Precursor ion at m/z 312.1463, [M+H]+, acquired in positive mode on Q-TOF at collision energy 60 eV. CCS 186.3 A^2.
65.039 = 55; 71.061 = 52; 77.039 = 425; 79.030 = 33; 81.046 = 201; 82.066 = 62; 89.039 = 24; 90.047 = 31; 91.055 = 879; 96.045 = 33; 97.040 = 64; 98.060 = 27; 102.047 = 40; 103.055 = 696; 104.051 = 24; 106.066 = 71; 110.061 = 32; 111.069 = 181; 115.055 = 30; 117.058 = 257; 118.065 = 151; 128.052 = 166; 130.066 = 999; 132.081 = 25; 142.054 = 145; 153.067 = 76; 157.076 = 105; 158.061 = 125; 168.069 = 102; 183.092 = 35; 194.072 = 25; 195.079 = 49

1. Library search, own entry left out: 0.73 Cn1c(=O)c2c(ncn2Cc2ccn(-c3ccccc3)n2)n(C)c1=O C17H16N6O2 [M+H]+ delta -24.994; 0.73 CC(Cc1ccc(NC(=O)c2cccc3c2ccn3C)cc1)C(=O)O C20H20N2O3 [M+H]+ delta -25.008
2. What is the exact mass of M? 311.1382
3. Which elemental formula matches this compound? C16H17N5O2
4. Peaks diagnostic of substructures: 77.039 = phenyl
5. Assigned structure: CCc1ncc(CNC(=O)c2cn(-c3ccccc3C)nn2)o1
6. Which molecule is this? N-[(2-ethyl-1,3-oxazol-5-yl)methyl]-1-(2-methylphenyl)-1H-1,2,3-triazole-4-carboxamide
